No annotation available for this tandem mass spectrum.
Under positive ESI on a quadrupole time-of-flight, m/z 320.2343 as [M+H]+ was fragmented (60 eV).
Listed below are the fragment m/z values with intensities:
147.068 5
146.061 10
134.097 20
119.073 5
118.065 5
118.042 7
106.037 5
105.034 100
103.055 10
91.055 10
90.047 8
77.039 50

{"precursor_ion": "C18H30N3O2+", "fragments": "134.097 C9H12N+, 105.034 C7H5O+, 77.039 C6H5+", "formula": "C18H29N3O2", "smiles": "C1CN(CC(C)(C)O)CCN1C(=O)c1ccc(CN(C)C)cc1"}
